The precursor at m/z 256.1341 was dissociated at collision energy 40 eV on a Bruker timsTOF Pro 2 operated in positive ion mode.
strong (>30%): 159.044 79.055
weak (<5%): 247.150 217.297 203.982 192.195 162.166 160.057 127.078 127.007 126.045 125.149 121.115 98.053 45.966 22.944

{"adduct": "[M+H-NH3]+", "formula": "C16H20N2O2", "precursor_ion": "C16H18NO2+", "rdbe": "8", "smiles": "Cc1ccc2oc(C(=O)N3CCC(C)(N)CC3)cc2c1"}
